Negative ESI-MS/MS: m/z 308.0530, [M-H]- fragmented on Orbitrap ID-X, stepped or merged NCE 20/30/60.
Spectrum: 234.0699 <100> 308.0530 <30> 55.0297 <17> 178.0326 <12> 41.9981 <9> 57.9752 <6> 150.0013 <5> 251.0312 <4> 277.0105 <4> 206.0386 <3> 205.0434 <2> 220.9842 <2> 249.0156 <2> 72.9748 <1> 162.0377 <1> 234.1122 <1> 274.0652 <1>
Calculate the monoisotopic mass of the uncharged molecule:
309.0606
Calculated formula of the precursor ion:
C13H14N3O2S2-
Formula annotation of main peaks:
277.0105 C12H9N2O2S2-; 251.0312 C11H11N2OS2-; 57.9752 CNS-; 41.9981 CNO-
Give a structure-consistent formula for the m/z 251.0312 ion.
C11H11N2OS2-
What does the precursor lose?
CH5N (methylamine) to 277.0105
Which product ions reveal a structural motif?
41.9981 = cyanate
Molecular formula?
C13H15N3O2S2
Determine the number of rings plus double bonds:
8
Which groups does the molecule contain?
amide; thioether; thiophene; pyrimidine
2D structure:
C1CCc2sc3nc(SCC(=O)NC)[nH]c(=O)c3c2C1
